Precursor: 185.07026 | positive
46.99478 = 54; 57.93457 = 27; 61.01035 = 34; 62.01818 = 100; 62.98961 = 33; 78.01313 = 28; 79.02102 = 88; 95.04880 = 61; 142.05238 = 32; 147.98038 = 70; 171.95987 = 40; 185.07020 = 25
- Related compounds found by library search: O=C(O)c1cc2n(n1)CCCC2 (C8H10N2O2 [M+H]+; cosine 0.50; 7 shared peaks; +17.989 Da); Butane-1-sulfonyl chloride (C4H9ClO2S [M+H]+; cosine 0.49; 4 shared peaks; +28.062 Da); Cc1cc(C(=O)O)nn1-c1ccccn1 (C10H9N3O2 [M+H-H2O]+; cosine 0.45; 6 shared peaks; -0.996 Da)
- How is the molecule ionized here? [M+H-H2O]+
- From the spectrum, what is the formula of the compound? C11H10N2O2
- Can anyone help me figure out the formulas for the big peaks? 142.05238 C9H6N2+
- Functional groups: carboxylic acid; benzene ring; pyrazole
- Connectivity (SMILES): Cc1cn(-c2ccccc2)nc1C(=O)O
- Instrument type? Orbitrap ID-X, MSn scans merged into one pseudo-MS2
- CE: merged NCE 20/40/45/60
